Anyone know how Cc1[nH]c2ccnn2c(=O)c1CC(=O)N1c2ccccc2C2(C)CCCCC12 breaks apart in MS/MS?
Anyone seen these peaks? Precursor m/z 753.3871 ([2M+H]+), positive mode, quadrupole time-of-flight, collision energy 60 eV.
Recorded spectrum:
106.0670 = 24 C7H8N+ / 108.0575 = 37 C5H6N3+ / 162.0672 = 1000 C8H8N3O+ / 188.1441 = 946 C13H18N+ / 190.0623 = 524 C9H8N3O2+ / 191.0601 = 30
